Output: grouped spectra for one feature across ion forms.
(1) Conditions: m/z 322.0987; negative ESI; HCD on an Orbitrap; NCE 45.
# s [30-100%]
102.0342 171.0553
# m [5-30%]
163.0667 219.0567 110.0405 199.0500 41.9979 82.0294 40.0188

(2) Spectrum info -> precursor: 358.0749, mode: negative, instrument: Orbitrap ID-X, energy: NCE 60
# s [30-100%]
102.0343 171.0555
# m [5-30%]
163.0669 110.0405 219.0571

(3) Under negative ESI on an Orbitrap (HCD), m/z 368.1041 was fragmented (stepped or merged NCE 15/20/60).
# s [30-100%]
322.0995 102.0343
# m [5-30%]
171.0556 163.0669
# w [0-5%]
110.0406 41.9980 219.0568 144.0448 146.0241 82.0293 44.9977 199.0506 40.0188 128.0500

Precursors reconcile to 323.1060 from 322.0987 as [M-H]-, 323.1055 from 358.0749 as [M+Cl]-, 323.1059 from 368.1041 as [M+HCOO]-.
Suggest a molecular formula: C18H14FN3O2
MS2 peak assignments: from the [M+HCOO]- precursor, 322.0995 C18H13FN3O2-; 171.0556 C10H7N2O-; 163.0669 C9H8FN2-; 110.0406 C6H5FN-; 102.0343 C7H4N-
Compound: 4-cyano-N-[1-(4-fluorophenyl)-2-oxopyrrolidin-3-yl]benzamide
Suggested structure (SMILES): c1cc(N2CCC(NC(=O)c3ccc(C#N)cc3)C2=O)ccc1F
